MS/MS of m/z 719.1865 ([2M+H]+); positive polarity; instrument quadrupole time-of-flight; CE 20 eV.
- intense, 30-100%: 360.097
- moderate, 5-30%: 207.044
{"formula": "C15H13F4N3O3", "precursor_ion": "C30H27F8N6O6+", "fragments": "360.097 C15H14F4N3O3+"}
